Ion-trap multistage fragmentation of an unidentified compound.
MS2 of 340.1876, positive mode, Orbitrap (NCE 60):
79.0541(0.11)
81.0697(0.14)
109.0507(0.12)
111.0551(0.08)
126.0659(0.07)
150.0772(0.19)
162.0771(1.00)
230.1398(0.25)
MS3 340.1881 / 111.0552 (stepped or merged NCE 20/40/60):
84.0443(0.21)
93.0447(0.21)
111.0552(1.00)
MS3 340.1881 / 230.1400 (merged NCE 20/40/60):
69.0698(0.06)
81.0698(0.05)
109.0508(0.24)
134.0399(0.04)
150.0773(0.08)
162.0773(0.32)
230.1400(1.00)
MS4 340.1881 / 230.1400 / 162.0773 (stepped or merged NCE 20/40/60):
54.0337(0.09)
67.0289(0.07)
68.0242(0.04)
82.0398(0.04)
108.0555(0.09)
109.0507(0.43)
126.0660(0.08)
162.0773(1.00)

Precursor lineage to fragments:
C17H22N7O+, minus C12H15N5 gives C5H7N2O+
C17H22N7O+, minus C5H6N2O gives C12H16N5+, minus C5H8 gives C7H8N5+
In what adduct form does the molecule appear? [M+H]+. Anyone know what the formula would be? C17H21N7O. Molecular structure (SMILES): Cc1cc(OCC2CCN(c3cc(C)nc4ncnn34)CC2)ncn1.
